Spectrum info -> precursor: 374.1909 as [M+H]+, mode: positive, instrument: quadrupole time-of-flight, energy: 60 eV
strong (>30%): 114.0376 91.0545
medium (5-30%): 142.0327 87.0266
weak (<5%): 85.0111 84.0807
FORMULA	C20H27N3O2S
SMILES	c1(CN2CCCN(C(=O)Cn3c(C)c(C)sc3=O)C(C)C2)ccccc1
